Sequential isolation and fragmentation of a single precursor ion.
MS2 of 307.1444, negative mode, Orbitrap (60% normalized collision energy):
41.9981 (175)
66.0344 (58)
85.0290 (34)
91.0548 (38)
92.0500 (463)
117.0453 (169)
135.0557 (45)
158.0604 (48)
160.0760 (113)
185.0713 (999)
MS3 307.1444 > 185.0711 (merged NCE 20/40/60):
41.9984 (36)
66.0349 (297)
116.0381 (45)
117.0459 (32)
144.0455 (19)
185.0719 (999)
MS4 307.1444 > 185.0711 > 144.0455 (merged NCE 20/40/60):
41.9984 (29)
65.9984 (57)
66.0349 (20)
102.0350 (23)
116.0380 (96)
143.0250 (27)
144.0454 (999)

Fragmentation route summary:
C19H19N2O2- -(C8H10O)-> C11H9N2O- -(C2H3N)-> C9H6NO-
Which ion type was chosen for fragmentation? [M-H]-
Write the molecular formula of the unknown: C19H20N2O2
SMILES: O=C(NCCc1ccccc1)c1ccccc1NC(=O)C1CC1
Proper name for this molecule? 2-[(cyclopropylcarbonyl)amino]-N-(2-phenylethyl)benzamide
